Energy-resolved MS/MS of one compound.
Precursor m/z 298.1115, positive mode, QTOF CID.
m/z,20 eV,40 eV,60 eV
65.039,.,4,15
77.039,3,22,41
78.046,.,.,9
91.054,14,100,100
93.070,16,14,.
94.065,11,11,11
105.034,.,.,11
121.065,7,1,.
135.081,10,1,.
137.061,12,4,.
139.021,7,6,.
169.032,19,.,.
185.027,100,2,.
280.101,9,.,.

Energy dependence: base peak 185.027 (C8H9O3S+) at low CE -> 91.054 (C7H7+) at high CE.
- What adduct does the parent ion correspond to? [M+H]+
- Note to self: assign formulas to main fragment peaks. 185.027 C8H9O3S+, 169.032 C8H9O2S+, 105.034 C7H5O+, 94.065 C6H8N+, 93.070 C7H9+, 91.054 C7H7+, 77.039 C6H5+, 65.039 C5H5+
- What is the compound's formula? C14H19NO4S
- Inferred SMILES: COc1ccc(C)cc1S(=O)(=O)N1CC(O)(C2CC2)C1
